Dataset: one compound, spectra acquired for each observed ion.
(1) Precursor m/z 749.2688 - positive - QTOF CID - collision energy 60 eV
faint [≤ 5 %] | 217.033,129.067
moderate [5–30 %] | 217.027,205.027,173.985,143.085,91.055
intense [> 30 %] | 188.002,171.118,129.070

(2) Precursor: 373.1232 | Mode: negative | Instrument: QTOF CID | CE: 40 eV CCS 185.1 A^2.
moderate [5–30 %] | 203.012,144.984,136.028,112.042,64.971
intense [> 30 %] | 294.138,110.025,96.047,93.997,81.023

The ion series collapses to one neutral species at 374.1308 from 749.2688 as [2M+H]+, 374.1305 from 373.1232 as [M-H]-.
formula: C19H22N2O4S
fragments: from the [2M+H]+ precursor, 217.027 C7H9N2O4S+; 205.027 C6H9N2O4S+; 188.002 C6H6NO4S+; 171.118 C13H15+; 129.070 C10H9+
smiles: CNS(=O)(=O)c1ccc(C(=O)N2CC3CCCCC32c2ccccc2)o1
name: N-methyl-5-{6-phenyl-7-azabicyclo[4.2.0]octane-7-carbonyl}furan-2-sulfonamide
